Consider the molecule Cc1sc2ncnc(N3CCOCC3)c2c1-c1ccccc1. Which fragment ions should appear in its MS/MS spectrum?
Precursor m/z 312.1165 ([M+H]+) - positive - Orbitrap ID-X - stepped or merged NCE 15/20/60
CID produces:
STRONG (over 30%)	312.1164 [C17H18N3OS+]
MEDIUM (5 to 30%)	200.0528,241.0795,268.0904 [C15H14N3S+]
WEAK (up to 5%)	44.0495 [C2H6N+],227.0639 [C13H11N2S+],240.0593 [C13H10N3S+]
